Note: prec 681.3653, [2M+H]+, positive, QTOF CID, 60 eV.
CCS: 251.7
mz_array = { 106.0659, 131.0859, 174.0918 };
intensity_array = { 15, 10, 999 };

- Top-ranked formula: C20H24N2O3
- What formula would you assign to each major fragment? 174.0918 C11H12NO+
- Best-matching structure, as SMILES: COc1cc(CNCc2ccc(N3CCCC3=O)cc2)cc(OC)c1
